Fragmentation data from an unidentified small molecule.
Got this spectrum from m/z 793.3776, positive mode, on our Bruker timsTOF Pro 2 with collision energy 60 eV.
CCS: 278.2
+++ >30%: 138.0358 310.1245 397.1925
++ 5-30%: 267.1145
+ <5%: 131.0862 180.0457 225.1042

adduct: [2M+H]+
neutral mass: 396.1849
precursor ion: C46H51F2N4O6+
fragments: 397.1925 C23H26FN2O3+, 267.1145 C13H16FN2O3+
formula: C23H25FN2O3
rdbe: 12
groups: amide; benzene ring; morpholine; aryl fluoride
smiles: Fc1cc(NC(=O)CC2CCCc3ccccc32)ccc1C(=O)N1CCOCC1
name: N-[3-fluoro-4-(morpholine-4-carbonyl)phenyl]-2-(1,2,3,4-tetrahydronaphthalen-1-yl)acetamide
